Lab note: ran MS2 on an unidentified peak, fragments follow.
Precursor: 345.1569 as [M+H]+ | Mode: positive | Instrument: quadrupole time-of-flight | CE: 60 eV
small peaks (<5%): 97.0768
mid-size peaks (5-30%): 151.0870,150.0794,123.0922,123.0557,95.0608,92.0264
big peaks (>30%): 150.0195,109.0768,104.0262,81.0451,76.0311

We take [M+H]+, so the intact neutral weighs 345.1569 - 1.0073 = 344.1496 Da.
Neutral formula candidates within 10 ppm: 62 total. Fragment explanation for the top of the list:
C14H21FN4O5 +0.1 ppm, 100%
C15H25N2O5P -1.4 ppm, 100%
C17H20N4O4 +3.4 ppm, 100%
Parsimony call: C17H20N4O4 (+3.4 ppm, RDBE 10) beats C14H21FN4O5, which covers the fragments equally but needs more heteroatom kinds.
Consistent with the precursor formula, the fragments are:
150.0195 C7H4NO3+, loss of C10H17N3O
123.0922 C7H11N2+, loss of C10H10N2O4
109.0768 C6H9N2+, loss of C11H12N2O4
81.0451 C4H5N2+, loss of C13H16N2O4
76.0311 C6H4+, loss of C11H17N4O4
Bond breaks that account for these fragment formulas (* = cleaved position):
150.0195 *C(=O)c1cccc([N+](=O)[O-])c1
109.0768 *C(*)c1cnn(CC)c1
81.0451 *Cn1cc(*)cn1
76.0311 *c1cccc(*)c1
Pretty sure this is CCn1cc(C2OCCCC2NC(=O)c2cccc([N+](=O)[O-])c2)cn1 - formula checks out as C17H20N4O4.
